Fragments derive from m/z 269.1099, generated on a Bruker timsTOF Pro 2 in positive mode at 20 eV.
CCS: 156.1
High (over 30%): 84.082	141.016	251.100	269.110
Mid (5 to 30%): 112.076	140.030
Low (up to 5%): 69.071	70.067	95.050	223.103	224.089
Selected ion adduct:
[M+H]+
Neutral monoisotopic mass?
268.1023
Formula:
C13H14F2N2O2
Major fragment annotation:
251.100 C13H13F2N2O+; 141.016 C7H3F2O+; 84.082 C5H10N+
Write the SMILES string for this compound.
O=C(NC1CCCCNC1=O)c1cc(F)ccc1F
Title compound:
2,5-difluoro-N-(2-oxoazepan-3-yl)benzamide
